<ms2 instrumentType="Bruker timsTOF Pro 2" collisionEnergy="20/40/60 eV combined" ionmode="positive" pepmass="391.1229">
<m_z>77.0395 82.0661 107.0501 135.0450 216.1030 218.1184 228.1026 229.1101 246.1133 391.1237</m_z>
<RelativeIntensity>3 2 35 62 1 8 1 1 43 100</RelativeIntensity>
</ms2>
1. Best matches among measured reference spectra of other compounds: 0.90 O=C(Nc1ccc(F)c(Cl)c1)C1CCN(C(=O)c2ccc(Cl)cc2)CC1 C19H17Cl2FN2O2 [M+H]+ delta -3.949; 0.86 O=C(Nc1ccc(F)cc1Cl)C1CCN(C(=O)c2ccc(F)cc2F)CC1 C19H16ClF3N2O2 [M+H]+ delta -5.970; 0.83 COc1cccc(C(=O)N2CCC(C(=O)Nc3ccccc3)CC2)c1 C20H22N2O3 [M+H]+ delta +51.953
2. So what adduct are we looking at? [M+H]+
3. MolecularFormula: C20H20ClFN2O3
4. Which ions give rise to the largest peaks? 246.1133 C14H16NO3+
5. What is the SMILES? O=C(O)c1ccc(CN2CCC(C(=O)Nc3ccc(F)c(Cl)c3)CC2)cc1
6. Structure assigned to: 4-({4-[(3-chloro-4-fluorophenyl)carbamoyl]piperidin-1-yl}methyl)benzoic acid
